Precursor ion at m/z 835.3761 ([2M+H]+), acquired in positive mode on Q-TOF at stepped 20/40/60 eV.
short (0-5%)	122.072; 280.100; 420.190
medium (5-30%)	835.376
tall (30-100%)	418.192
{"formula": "C20H27N5O3S", "groups": "amide, sulfonamide, benzene ring, piperidine", "smiles": "CC1CC(C)CN(S(=O)(=O)c2cccc(C(=O)NCc3nnc4n3CCC4)c2)C1", "name": "3-[(3,5-dimethylpiperidin-1-yl)sulfonyl]-N-({5H,6H,7H-pyrrolo[2,1-c][1,2,4]triazol-3-yl}methyl)benzamide"}
